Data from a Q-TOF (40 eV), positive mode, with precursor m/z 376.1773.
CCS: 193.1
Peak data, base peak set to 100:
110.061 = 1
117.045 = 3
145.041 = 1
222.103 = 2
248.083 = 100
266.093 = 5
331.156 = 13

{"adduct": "[M+H]+", "formula": "C21H21N5O2", "fragments": "331.156 C20H19N4O+; 266.093 C15H12N3O2+; 248.083 C15H10N3O+", "neutral_losses": "CH3NO (formamide (or NH3 + CO)) to 331.156", "smiles": "NC(=O)C1CCCCN1C(=O)c1nc(-c2ccccc2)n(-c2ccccc2)n1"}
